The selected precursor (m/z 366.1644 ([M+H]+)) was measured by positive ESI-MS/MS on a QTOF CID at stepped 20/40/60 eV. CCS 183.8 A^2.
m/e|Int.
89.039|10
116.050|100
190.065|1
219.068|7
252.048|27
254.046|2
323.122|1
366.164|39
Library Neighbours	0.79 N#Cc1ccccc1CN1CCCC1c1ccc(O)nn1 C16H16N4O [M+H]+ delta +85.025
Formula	C21H23N3OS
Fragments	252.048 C15H10NOS+; 116.050 C8H6N+; 89.039 C7H5+
Smiles	CCN1CCN(C(=O)c2ccccc2SCc2ccc(C#N)cc2)CC1
